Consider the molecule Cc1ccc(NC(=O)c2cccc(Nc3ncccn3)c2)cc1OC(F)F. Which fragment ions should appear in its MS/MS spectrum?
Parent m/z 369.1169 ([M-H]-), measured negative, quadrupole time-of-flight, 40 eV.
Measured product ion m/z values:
strong (>30%): 148.0406 158.0250 301.1105 319.1213 369.1188
medium (5-30%): 170.0719 329.1054 349.1118
Collision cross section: 194.6
